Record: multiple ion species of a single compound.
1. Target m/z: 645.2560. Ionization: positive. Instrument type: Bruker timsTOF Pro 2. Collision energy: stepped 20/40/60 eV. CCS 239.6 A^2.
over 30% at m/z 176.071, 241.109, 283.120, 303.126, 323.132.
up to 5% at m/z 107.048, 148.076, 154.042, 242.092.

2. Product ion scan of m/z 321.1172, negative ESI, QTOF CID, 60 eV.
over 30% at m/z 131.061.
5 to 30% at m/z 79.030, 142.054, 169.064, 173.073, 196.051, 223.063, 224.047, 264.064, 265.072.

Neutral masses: 322.1244 from 645.2560 as [2M+H]+, 322.1245 from 321.1172 as [M-H]-.
1. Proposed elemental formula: C15H16F2N4O2
2. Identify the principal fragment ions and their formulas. from the [2M+H]+ precursor, 323.132 C15H17F2N4O2+; 303.126 C15H16FN4O2+; 148.076 C9H10NO+
3. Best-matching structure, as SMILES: CC(=O)Nc1cc(C(=O)Nc2cnn(C)c2C(F)F)ccc1C
